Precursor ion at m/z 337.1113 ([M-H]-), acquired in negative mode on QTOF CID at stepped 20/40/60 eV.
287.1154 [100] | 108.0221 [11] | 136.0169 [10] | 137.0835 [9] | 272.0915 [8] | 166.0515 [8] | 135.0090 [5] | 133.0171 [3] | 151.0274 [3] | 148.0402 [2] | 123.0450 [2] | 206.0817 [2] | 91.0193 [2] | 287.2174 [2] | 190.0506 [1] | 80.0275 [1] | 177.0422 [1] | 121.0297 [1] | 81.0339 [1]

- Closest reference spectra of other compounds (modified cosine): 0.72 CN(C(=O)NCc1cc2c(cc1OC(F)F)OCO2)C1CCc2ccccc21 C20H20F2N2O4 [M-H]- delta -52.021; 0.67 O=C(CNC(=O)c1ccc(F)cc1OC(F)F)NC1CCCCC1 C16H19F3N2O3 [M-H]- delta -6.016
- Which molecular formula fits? C15H16F2N4O3
- What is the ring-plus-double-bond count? 9
- Please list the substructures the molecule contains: amide; methoxy; benzene ring
- What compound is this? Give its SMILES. COc1ccc(C(=O)NC2CCc3ncnn3C2)c(OC(F)F)c1
